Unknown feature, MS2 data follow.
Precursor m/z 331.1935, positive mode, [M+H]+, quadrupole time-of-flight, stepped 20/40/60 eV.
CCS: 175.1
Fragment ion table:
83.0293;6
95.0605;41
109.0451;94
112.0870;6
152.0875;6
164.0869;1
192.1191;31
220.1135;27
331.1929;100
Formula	C18H23FN4O
Smiles	Cn1ccnc1CNC(=O)C1CCCN(Cc2cccc(F)c2)C1
Name	1-[(3-fluorophenyl)methyl]-N-[(1-methyl-1H-imidazol-2-yl)methyl]piperidine-3-carboxamide
